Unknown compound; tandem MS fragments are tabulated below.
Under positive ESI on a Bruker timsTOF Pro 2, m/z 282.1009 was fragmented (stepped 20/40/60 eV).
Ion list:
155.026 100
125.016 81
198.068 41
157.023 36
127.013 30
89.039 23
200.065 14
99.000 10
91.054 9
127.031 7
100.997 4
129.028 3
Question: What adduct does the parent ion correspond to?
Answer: [M+H]+
Question: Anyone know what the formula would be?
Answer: C13H16ClN3O2
Question: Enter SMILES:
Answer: COc1ccc(Cl)cc1CN(C)Cc1nnc(C)o1
